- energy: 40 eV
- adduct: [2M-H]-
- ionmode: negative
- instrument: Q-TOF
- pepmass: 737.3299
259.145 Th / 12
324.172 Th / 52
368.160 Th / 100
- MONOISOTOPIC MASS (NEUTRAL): 369.1689
- Assigned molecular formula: C20H23N3O4
- formula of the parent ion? C40H45N6O8-
- What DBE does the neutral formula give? 11
- Which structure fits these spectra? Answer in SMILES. Cc1c(C(=O)O)cnn1-c1ccc(C(=O)NC2C3CCOC3C2(C)C)cc1
- Common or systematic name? 1-[4-({7,7-dimethyl-2-oxabicyclo[3.2.0]heptan-6-yl}carbamoyl)phenyl]-5-methyl-1H-pyrazole-4-carboxylic acid
